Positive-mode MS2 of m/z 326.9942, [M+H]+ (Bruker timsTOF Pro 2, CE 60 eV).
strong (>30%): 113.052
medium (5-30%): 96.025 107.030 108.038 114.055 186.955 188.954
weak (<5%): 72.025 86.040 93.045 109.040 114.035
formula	C13H9BrF2N2O
smiles	O=C(Cc1cc(F)ccc1Br)Nc1ccncc1F
name	2-(2-bromo-5-fluorophenyl)-N-(3-fluoropyridin-4-yl)acetamide
